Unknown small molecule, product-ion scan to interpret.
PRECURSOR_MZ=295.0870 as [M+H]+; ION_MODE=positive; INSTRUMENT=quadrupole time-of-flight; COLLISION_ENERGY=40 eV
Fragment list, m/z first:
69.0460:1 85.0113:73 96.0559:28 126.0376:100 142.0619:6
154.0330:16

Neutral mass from [M+H]+: 295.0870 - 1.0073 = 294.0797 Da.
Mass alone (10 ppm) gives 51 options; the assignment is C12H14N4O3S, error +3.6 ppm, RDBE 8.
Assign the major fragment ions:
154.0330 C7H8NOS+, loss of C5H7N3O2
142.0619 C5H8N3O2+, loss of C7H7NOS
126.0376 C6H8NS+, loss of C6H7N3O3
96.0559 C4H6N3+, loss of C8H9NO3S
The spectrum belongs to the C12H14N4O3S compound Cc1nc(CC(=O)Nc2ccn(CC(=O)O)n2)c(C)s1.
